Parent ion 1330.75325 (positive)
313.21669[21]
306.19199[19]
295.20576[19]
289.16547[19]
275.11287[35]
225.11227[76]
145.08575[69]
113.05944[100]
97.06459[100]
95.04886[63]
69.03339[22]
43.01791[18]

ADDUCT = [M+NH4]+
FORMULA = C67H108O25
RDBE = 14
CLASS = Steroidal glycosides
GROUPS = ester, ketone, alcohol, methoxy, glycoside, steroid-type tetracycle
SMILES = CC=C(C)C(=O)OC1CC2C(CC=C3CC(OC4CC(OC)C(OC5CC(OC)C(OC6CC(OC)C(OC7CC(OC)C(OC8CC(OC)C(OC9OC(CO)C(O)C(O)C9O)C(C)O8)C(C)O7)C(C)O6)C(C)O5)C(C)O4)CCC32C)C2(O)CCC(C(C)=O)C12C
INSTRUMENT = Orbitrap ID-X, MSn scans merged into one pseudo-MS2
COLLISION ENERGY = merged NCE 15/20/40/60
